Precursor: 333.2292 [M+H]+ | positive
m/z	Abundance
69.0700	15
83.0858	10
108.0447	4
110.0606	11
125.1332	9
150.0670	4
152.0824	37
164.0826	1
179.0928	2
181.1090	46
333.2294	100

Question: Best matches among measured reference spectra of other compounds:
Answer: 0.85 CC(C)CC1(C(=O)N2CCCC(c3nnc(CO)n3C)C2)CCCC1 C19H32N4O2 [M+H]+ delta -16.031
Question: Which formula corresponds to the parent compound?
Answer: C18H28N4O2
Question: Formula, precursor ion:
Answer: C18H29N4O2+
Question: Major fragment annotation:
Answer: 181.1090 C8H13N4O+; 152.0824 C7H10N3O+; 110.0606 C6H8NO+; 83.0858 C6H11+; 69.0700 C5H9+
Question: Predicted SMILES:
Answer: CC1CC(C(=O)N2CCC(c3cc(O)nc(N)n3)C2)CC(C)(C)C1
Question: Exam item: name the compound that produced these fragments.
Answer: 2-amino-6-[1-(3,3,5-trimethylcyclohexanecarbonyl)pyrrolidin-3-yl]pyrimidin-4-ol
Question: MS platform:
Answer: Bruker timsTOF Pro 2
Question: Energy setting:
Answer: 20/40/60 eV combined
Question: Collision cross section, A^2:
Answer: 184.8
